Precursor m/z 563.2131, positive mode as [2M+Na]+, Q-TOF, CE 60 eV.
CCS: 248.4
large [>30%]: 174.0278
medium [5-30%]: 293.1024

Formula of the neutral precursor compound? C14H14N4O2
Key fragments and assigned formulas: 174.0278 C6H5N3NaO2+
Q: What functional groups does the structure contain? urea, benzene ring
SMILES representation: Cn1ccnc(NC(=O)N2Cc3ccccc3C2)c1=O
